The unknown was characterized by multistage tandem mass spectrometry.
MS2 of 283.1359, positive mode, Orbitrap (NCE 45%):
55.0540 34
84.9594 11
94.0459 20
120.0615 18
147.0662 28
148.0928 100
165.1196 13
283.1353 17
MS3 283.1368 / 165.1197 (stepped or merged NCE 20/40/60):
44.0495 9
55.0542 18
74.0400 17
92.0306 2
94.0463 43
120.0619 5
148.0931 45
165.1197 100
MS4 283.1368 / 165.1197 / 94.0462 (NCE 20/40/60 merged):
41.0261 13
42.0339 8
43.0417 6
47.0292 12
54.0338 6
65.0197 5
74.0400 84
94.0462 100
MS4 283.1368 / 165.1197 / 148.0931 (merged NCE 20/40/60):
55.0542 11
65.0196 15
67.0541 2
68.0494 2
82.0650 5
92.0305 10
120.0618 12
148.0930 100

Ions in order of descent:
C13H17F2N4O+, minus C6H2N2O gives C7H15F2N2+, minus C4H9N gives C3H6F2N+
C13H17F2N4O+, minus C6H2N2O gives C7H15F2N2+, minus H3N gives C7H12F2N+
1. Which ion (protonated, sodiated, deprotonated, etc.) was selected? [M+H]+
2. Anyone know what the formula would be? C13H16F2N4O
3. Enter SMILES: C1CC(NC(=O)c2ccc(C#N)[nH]2)CCN1CC(F)F
